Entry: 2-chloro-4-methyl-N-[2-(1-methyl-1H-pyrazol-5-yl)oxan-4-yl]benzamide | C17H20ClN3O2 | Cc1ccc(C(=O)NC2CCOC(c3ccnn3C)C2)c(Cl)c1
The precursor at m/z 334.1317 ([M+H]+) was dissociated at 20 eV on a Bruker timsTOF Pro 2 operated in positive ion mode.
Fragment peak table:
Peak m/z|int %|Annotation
334.1325|30|C17H21ClN3O2+
226.0631|28|C11H13ClNO2+
165.1027|100|C9H13N2O+
153.0107|40|C8H6ClO+
147.0922|8|C9H11N2+
135.0915|3|C8H11N2+
121.0766|40|C7H9N2+
109.0764|29|C6H9N2+
Ion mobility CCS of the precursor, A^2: 186.6
